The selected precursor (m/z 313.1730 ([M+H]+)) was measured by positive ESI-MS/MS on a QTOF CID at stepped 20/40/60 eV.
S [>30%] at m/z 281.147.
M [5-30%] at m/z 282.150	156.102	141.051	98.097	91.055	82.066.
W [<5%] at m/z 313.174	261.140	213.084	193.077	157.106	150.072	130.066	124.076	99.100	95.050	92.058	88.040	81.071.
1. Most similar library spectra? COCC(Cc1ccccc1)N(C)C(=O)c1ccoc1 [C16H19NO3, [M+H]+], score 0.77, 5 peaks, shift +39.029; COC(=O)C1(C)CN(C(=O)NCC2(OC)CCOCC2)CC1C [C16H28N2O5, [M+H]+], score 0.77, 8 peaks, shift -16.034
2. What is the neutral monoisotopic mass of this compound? 312.1649
3. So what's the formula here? C16H22F2N2O2
4. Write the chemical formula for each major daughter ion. 281.147 C15H19F2N2O+, 156.102 C8H14NO2+, 141.051 C8H7F2+, 98.097 C6H12N+, 82.066 C5H8N+
5. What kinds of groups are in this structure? methoxy; urea; benzene ring; piperidine
6. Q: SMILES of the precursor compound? COC1(C)CCN(C(=O)NC(c2ccccc2)C(F)F)CC1
